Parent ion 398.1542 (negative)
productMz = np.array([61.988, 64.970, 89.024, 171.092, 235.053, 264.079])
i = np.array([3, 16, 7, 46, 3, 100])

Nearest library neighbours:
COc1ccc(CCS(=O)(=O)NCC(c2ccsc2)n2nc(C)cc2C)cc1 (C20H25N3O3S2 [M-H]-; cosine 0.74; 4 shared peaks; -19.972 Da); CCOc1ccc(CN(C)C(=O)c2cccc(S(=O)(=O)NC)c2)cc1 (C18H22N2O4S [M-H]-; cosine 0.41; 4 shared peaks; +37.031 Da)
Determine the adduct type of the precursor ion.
[M-H]-
Which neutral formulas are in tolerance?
C21H25N3O3S (-0.5 ppm), C17H28ClF2NO5 (-2.3 ppm), C22H26NO4P (+3.8 ppm); 55 CHNOPSFCl formulas within 5 ppm
Proposed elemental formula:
C21H25N3O3S
Which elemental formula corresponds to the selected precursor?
C21H24N3O3S-
Tentative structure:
O=S(=O)(CCc1ccc(OC)cc1)NCCc1ccc(-c2ccnn2C)cc1
Name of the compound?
2-(4-methoxyphenyl)-N-{2-[4-(1-methyl-1H-pyrazol-5-yl)phenyl]ethyl}ethane-1-sulfonamide
MS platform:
Orbitrap ID-X
Which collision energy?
20% (normalized)
